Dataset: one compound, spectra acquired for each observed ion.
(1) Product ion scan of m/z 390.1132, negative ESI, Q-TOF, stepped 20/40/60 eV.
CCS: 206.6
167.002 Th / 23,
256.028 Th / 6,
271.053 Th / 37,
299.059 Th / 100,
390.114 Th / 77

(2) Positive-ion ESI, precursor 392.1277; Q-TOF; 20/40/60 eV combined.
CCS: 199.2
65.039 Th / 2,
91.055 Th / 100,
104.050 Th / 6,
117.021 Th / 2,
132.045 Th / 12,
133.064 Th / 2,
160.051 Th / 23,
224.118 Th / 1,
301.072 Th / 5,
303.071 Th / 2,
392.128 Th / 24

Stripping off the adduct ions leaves 391.1205 from 390.1132 as [M-H]-, 391.1204 from 392.1277 as [M+H]+.
1. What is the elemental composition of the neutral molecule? C21H18ClN5O
2. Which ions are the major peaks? from the [M+H]+ precursor, 301.072 C14H12ClN5O+; 160.051 C8H6N3O+; 104.050 C7H6N+; 91.055 C7H7+
3. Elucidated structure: Cn1nnc2cc(C(=O)Nc3ccc(NCc4ccccc4)c(Cl)c3)ccc21
